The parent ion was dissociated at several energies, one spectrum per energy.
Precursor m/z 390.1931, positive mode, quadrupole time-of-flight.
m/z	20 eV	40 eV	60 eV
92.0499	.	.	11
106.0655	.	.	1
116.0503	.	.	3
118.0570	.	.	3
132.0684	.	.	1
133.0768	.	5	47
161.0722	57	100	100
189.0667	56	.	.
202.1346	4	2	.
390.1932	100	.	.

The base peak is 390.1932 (C22H24N5O2+) when the collision energy is low and 161.0722 (C9H9N2O+) when it is high.
ADDUCT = [M+H]+
FRAGMENTS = 189.0667 C10H9N2O2+; 161.0722 C9H9N2O+; 133.0768 C8H9N2+; 92.0499 C6H6N+
FORMULA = C22H23N5O2
SMILES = c1(C#N)ccc(CN2CCN(C(=O)Cn3c(=O)n(C)c4ccccc43)CC2)cc1
